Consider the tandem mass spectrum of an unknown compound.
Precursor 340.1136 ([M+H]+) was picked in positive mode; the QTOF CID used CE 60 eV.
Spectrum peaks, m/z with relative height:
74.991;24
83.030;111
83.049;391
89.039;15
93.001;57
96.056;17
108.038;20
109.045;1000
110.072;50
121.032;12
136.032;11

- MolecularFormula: C15H18FN3O3S
- Compound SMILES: CCS(=O)(=O)CCn1ccc(NC(=O)Cc2cccc(F)c2)n1
- Assigned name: N-{1-[2-(ethanesulfonyl)ethyl]-1H-pyrazol-3-yl}-2-(3-fluorophenyl)acetamide
